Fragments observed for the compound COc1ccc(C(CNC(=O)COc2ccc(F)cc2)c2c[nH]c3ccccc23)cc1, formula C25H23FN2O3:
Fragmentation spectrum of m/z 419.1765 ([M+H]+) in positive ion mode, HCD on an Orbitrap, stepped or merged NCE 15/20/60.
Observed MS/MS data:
302.1188 ... 100 C17H17FNO3+
162.0909 ... 6 C10H12NO+
125.0392 ... 6 C7H6FO+
97.0443 ... 5 C6H6F+
311.1190 ... 4 C18H16FN2O2+
250.1218 ... 3 C17H16NO+
123.0348 ... 3
121.0643 ... 2 C8H9O+
